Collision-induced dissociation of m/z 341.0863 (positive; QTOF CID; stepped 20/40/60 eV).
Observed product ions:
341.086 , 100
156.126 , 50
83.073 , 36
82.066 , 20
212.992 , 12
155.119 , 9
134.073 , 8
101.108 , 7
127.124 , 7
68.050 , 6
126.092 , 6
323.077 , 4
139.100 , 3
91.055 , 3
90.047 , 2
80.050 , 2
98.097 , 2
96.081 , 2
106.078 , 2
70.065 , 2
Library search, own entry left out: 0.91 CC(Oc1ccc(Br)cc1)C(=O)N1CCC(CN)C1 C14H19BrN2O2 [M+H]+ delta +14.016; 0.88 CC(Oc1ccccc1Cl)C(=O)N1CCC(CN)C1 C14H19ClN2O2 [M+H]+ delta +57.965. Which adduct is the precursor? [M+H]+. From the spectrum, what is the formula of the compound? C15H21BrN2O2. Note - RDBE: 6. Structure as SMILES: Cc1ccc(OC(C)C(=O)N2CCC(CN)C2)c(Br)c1.
